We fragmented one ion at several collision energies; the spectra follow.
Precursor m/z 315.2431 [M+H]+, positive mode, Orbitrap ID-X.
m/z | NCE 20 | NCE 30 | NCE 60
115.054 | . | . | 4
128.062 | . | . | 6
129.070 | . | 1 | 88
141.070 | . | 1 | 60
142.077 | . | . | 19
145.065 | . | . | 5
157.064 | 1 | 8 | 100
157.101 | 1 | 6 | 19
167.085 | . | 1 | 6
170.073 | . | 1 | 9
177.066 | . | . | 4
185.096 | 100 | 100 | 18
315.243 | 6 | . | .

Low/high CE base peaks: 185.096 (C13H13O+) / 157.064 (C11H9O+).
{"fragments": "185.096 C13H13O+, 157.101 C12H13+, 157.064 C11H9O+, 142.077 C11H10+, 141.070 C11H9+, 129.070 C10H9+", "formula": "C20H30N2O", "name": "N-[3-(diethylamino)propyl]-N-[(2-ethoxy-1-naphthyl)methyl]amine", "smiles": "CCOc1ccc2ccccc2c1CNCCCN(CC)CC"}
